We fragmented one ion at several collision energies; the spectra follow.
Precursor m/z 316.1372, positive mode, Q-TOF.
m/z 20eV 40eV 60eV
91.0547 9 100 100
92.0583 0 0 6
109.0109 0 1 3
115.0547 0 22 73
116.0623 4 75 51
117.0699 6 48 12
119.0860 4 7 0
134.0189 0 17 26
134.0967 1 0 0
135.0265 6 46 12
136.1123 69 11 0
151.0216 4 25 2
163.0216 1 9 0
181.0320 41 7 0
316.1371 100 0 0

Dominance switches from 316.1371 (C18H22NO2S+) to 91.0547 (C7H7+) across the collision energy range.
1. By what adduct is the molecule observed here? [M+H]+
2. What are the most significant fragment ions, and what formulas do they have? 181.0320 C9H9O2S+; 151.0216 C8H7OS+; 136.1123 C9H14N+; 135.0265 C8H7S+; 134.0189 C8H6S+; 117.0699 C9H9+; 116.0623 C9H8+; 115.0547 C9H7+
3. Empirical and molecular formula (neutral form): C18H21NO2S
4. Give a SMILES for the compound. O=S1(=O)CCC(NCCCc2ccccc2)c2ccccc21
